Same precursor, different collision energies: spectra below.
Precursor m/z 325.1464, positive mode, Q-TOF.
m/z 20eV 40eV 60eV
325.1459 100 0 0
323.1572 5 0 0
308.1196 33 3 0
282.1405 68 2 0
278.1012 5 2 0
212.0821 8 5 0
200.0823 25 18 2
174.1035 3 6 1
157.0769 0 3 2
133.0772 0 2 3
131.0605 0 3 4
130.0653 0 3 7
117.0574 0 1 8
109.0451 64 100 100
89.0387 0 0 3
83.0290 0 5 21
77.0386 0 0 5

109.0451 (C7H6F+) becomes the base peak at high energy, while 325.1459 (C18H18FN4O+) holds that role at low energy.
ADDUCT: [M+H]+
FRAGMENTS: 308.1196 C18H15FN3O+; 200.0823 C11H10N3O+; 109.0451 C7H6F+
FORMULA: C18H17FN4O
SMILES: Cc1cc(NC(=O)NCc2ccc(F)cc2)nn1-c1ccccc1
